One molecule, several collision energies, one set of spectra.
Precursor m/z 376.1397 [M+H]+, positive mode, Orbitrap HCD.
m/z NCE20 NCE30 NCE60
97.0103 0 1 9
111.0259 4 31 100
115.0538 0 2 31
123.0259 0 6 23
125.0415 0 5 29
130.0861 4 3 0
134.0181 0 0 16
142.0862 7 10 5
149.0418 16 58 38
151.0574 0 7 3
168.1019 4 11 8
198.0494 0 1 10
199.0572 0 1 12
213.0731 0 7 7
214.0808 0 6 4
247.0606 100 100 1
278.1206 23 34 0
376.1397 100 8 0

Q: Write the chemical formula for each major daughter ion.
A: 278.1206 C15H20NO2S+, 247.0606 C14H15S2+, 149.0418 C9H9S+, 142.0862 C7H12NO2+, 134.0181 C8H6S+, 125.0415 C7H9S+, 123.0259 C7H7S+
Q: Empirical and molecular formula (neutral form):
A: C20H25NO2S2
Q: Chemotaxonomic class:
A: Piperidinecarboxylic acids and derivatives
Q: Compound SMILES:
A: Cc1ccsc1C(=CCCN1CCCC(C(=O)O)C1)c1sccc1C
Q: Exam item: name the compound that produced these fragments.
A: tiagabine
